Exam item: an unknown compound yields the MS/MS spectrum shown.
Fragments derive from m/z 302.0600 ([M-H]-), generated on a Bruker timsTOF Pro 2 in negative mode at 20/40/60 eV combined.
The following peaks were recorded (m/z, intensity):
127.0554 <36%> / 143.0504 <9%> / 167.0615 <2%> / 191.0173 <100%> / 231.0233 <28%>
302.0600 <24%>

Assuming [M-H]-, subtracting the adduct gives 302.0600 + 1.0073 = 303.0673 Da for the neutral.
Mass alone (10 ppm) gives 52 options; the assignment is C14H13N3O3S, error -1.6 ppm, RDBE 10.
Observed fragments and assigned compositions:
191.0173 C10H7O2S-, loss of C4H5N3O
127.0554 C10H7-, loss of C4H5N3O3S
Bond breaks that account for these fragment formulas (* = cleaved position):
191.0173 *S(=O)(=O)c1ccc2ccccc2c1
127.0554 *c1ccc2ccccc2c1
The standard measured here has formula C14H13N3O3S and structure CCc1nc(NS(=O)(=O)c2ccc3ccccc3c2)no1.
